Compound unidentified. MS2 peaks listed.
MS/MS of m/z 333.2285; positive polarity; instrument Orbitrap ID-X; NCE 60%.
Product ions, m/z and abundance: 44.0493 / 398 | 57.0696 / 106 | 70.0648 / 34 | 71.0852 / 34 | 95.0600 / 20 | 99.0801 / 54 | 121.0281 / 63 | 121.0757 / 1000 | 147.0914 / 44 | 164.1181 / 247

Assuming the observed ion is [M+H]+, M is 333.2285 - 1.0073 = 332.2212 Da.
5 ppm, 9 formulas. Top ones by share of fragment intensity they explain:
C18H28N4O2 0.0 ppm, 100%
C11H28N10S -2.1 ppm, 92%
C13H29ClN8 +2.6 ppm, 33%
C11H25FN10O +4.6 ppm, 95%
Best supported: C18H28N4O2, mass error 0.0 ppm, RDBE 7.
Major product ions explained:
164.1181 C9H14N3+, loss of C9H15NO2
147.0914 C9H11N2+, loss of C9H18N2O2
121.0757 C7H9N2+, loss of C11H20N2O2
99.0801 C6H11O+, loss of C12H18N4O
71.0852 C5H11+, loss of C13H18N4O2
70.0648 C4H8N+, loss of C14H21N3O2
57.0696 C4H9+, loss of C14H20N4O2; butyl cation
44.0493 C2H6N+, loss of C16H23N3O2
Bond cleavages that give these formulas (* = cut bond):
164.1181 *N1CCN(c2ccccn2)CC1
147.0914 *CCN(CC*)c1ccccn1
99.0801 *C(=O)CC(C)(C)C
71.0852 *CC(C)(C)C
Hit: 3,3-DIMETHYL-N-{1-OXO-1-[4-(PYRIDIN-2-YL)PIPERAZIN-1-YL]PROPAN-2-YL}BUTANAMIDE, C18H28N4O2, CC(NC(=O)CC(C)(C)C)C(=O)N1CCN(c2ccccn2)CC1
